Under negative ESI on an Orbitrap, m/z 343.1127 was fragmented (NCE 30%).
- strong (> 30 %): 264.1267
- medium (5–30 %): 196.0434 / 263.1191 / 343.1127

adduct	[M-H]-
formula	C18H20N2O3S
fragments	264.1267 C17H16N2O-; 263.1191 C17H15N2O-; 196.0434 C9H10NO2S-
smiles	CS(=O)(=O)N1CCc2cc(C(=O)Nc3ccc(CC)cc3)ccc21
